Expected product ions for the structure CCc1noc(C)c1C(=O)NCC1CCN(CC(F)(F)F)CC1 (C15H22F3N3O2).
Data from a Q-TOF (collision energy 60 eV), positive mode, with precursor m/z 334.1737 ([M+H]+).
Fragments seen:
68.014 100
82.066 2 C5H8N+
92.031 7 C3H4F2N+
96.045 37
110.022 11 C3H3F3N+
112.038 10 C3H5F3N+
126.053 16 C4H7F3N+
138.054 12 C7H8NO2+
151.061 3 C6H8F3N+
152.069 5 C6H9F3N+
180.100 20 C8H13F3N+
Collision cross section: 174.2
